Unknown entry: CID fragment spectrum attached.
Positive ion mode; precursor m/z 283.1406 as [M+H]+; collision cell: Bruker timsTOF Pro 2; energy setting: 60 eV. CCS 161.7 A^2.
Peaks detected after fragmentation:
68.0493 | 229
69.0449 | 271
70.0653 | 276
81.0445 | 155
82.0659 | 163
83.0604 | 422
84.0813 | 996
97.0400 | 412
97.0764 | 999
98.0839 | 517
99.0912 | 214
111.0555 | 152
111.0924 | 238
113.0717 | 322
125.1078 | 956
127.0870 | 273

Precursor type [M+H]+; M(neutral) = 283.1406 - 1.0073 = 282.1333 Da.
Candidate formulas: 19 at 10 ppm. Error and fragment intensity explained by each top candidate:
C12H18N4O4 +1.8 ppm, 100%
C10H15FN8O -7.0 ppm, 100%
C12H18F4N2O -7.8 ppm, 100%
Equal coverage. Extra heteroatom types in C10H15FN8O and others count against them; C12H18N4O4 stands (+1.8 ppm, RDBE 6).
Annotated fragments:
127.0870 C6H11N2O+, loss of C6H8N2O3
125.1078 C7H13N2+, loss of C5H6N2O4
113.0717 C5H9N2O+, loss of C7H10N2O3
98.0839 C5H10N2+, loss of C7H9N2O4
97.0764 C5H9N2+, loss of C7H10N2O4
97.0400 C4H5N2O+, loss of C8H14N2O3
84.0813 C5H10N+, loss of C7H9N3O4
83.0604 C4H7N2+, loss of C8H12N2O4
70.0653 C4H8N+, loss of C8H11N3O4
This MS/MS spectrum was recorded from Cc1noc(COCC(=O)N2CCCNC(=O)C2C)n1, which has the formula C12H18N4O4.
